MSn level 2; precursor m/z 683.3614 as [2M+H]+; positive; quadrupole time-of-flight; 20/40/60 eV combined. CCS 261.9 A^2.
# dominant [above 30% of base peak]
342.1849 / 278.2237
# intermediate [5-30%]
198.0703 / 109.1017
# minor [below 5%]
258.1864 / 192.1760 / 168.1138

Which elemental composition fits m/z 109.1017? C8H13+
Provide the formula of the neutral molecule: C16H27N3O3S
Which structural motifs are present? sulfonamide, urea, piperidine
Assigned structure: O=C1NCCN1C1CCCN(S(=O)(=O)CC23CCC(CC2)C3)C1
Structure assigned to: 1-[1-({bicyclo[2.2.1]heptan-1-yl}methanesulfonyl)piperidin-3-yl]imidazolidin-2-one
